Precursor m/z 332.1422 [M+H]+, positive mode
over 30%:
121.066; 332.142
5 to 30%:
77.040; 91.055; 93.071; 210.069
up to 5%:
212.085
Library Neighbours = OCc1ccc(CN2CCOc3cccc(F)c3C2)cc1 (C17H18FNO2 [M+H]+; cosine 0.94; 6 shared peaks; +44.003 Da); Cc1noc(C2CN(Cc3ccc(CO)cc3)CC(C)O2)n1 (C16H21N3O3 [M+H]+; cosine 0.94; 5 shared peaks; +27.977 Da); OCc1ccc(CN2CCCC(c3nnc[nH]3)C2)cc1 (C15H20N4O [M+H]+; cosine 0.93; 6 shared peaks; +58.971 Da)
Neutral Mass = 331.1339
Formula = C19H22ClNO2
Fragments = 210.069 C11H13ClNO+, 121.066 C8H9O+, 93.071 C7H9+, 91.055 C7H7+, 77.040 C6H5+
Rdbe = 9
Smiles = OCc1ccc(CN2CC(CO)C(c3ccc(Cl)cc3)C2)cc1
Instrument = Bruker timsTOF Pro 2
Collision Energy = stepped 20/40/60 eV
Ccs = 184.8
